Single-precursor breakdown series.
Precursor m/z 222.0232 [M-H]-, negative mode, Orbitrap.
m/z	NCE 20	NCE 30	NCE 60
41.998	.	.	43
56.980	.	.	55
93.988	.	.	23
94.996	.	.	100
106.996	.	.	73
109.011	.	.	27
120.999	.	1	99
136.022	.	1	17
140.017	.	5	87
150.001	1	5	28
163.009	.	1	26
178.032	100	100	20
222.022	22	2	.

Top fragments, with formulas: 178.032 C9H8NOS-; 163.009 C8H5NOS-; 150.001 C7H4NOS-; 140.017 C6H6NOS-; 136.022 C7H6NS-; 120.999 C6H3NS-; 109.011 C6H5S-; 106.996 C6H3S-
Deduce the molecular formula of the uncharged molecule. C10H9NO3S
Suggested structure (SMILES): O=C1CCSc2ccc(C(=O)O)cc2N1
